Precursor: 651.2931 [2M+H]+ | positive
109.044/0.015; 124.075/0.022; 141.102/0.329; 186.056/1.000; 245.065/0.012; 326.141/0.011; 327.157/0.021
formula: C18H19N3O3
fragments: 186.056 C11H8NO2+; 141.102 C7H13N2O+
smiles: c1nc2c(C)cccc2c(O)c1C(=O)N1CCCC2C(=O)NCC21
instrument: Bruker timsTOF Pro 2
collision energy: 60 eV
ccs: 240.2
